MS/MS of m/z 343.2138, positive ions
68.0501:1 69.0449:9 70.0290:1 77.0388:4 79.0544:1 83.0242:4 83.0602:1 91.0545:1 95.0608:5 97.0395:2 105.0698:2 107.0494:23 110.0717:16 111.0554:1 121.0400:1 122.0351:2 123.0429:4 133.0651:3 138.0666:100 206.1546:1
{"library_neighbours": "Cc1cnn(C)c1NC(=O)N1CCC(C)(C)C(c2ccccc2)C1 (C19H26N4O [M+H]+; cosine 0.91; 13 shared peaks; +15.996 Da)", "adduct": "[M+H]+", "formula": "C19H26N4O2", "groups": "phenol, urea, benzene ring, piperidine, pyrazole", "smiles": "Cc1cc(NC(=O)N2CCC(CCc3ccc(O)cc3)CC2)n(C)n1", "instrument": "Bruker timsTOF Pro 2", "collision_energy": "60 eV", "ccs": "191.1"}
